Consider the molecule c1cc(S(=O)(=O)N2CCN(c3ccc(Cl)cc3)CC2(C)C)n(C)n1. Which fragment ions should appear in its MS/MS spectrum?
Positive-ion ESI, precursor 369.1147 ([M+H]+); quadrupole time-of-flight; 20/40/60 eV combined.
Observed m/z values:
over 30%	145.0077	154.0427 [C6H8N3S+]	369.1162 [C16H22ClN4O2S+]
5 to 30%	97.0407	140.0272 [C5H6N3S+]	181.0618	182.0737 [C10H13ClN+]	188.0498	194.0741 [C9H12N3S+]	224.1084
up to 5%	138.0112 [C7H5ClN+]	158.0978 [C11H12N+]	166.0427 [C7H8N3S+]	167.0496	208.0898
Collision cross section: 180.4
